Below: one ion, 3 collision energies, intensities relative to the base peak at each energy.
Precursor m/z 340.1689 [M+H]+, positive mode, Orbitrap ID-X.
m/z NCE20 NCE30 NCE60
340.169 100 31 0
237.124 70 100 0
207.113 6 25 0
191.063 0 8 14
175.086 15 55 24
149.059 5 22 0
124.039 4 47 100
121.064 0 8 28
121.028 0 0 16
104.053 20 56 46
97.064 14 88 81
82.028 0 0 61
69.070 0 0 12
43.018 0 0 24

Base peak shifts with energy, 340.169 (C16H26N3O3S+) first, then 124.039 (C6H6NO2+) at the top of the ramp.
Question: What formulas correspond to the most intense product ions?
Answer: 237.124 C12H17N2O3+, 207.113 C11H15N2O2+, 191.063 C10H11N2S+, 175.086 C10H11N2O+, 124.039 C6H6NO2+, 121.064 C8H9O+, 121.028 C7H5O2+, 104.053 C4H10NS+
Question: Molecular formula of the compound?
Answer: C16H25N3O3S
Question: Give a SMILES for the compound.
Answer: Cc1noc(C)c1C(=O)NCC1(N2CCSCC2)CCOCC1
